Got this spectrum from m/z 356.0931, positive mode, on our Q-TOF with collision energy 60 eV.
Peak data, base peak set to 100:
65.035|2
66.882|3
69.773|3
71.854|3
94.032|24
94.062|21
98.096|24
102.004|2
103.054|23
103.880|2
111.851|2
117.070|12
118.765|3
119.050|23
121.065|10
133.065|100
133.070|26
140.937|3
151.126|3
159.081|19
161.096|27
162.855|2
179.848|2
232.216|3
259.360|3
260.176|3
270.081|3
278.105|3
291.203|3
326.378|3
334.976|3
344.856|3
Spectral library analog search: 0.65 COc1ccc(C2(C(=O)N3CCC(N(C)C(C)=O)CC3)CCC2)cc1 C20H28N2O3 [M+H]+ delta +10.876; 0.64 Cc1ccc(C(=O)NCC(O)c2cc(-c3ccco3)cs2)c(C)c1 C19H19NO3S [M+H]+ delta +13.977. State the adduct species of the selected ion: [M+H]+. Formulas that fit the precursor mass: C17H16F3NO2S (+1.2 ppm), C15H19ClN3O3P (+1.6 ppm), C8H17ClF3N5O5 (-3.4 ppm), C9H16Cl2FN9O (+5.4 ppm); 111 CHNOPSFCl formulas within 10 ppm. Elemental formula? C17H16F3NO2S. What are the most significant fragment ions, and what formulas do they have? 103.054 C8H7+, 94.032 C2H8NOS+. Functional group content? sulfonamide, benzene ring, trifluoromethyl. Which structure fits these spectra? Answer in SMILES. O=S(=O)(NCC1Cc2ccccc21)c1ccc(CC(F)(F)F)cc1. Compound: N-({bicyclo[4.2.0]octa-1,3,5-trien-7-yl}methyl)-4-(2,2,2-trifluoroethyl)benzene-1-sulfonamide.
